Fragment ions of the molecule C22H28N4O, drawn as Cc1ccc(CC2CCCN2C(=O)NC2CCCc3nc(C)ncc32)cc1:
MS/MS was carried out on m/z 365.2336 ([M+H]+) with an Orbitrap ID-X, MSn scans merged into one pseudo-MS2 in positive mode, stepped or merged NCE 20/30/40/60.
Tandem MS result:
large [>30%]	105.070; 145.076; 147.092; 176.143; 190.097; 202.123
medium [5-30%]	51.023; 70.065; 77.039; 79.054; 91.054; 95.049; 103.054; 106.065; 131.085; 159.117; 184.112; 219.149; 365.233
small [<5%]	115.054
